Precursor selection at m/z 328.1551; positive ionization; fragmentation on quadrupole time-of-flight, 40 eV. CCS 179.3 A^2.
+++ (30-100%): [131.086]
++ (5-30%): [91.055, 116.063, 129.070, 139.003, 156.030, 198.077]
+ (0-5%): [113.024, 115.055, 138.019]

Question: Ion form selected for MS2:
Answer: [M+H]+
Question: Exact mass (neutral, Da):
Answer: 327.1471
Question: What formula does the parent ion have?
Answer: C19H22NO4+
Question: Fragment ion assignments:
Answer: 139.003 C6H3O4+, 131.086 C10H11+, 91.055 C7H7+
Question: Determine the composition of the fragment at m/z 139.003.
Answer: C6H3O4+
Question: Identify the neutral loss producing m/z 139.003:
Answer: C13H19N
Question: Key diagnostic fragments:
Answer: 91.055 = benzyl/tropylium
Question: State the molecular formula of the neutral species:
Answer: C19H21NO4
Question: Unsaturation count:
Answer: 10
Question: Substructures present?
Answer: carboxylic acid, amide, benzene ring, furan
Question: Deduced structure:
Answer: CCCN(C(=O)c1cc(C(=O)O)co1)C1CCc2ccccc2C1
Question: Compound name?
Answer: 5-[propyl(1,2,3,4-tetrahydronaphthalen-2-yl)carbamoyl]furan-3-carboxylic acid
